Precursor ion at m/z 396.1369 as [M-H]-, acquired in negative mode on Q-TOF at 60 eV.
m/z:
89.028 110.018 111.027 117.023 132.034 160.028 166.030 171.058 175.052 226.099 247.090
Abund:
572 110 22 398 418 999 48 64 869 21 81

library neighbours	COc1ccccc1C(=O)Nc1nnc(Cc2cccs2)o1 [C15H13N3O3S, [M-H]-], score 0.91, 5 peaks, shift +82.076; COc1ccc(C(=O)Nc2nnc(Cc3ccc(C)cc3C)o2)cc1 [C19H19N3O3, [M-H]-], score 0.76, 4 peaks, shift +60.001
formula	C21H20FN3O4
groups	amide, phenol, methoxy, benzene ring, piperidine, aryl fluoride
smiles	COc1ccccc1-c1nc(C2CCN(C(=O)c3ccc(O)cc3F)CC2)no1
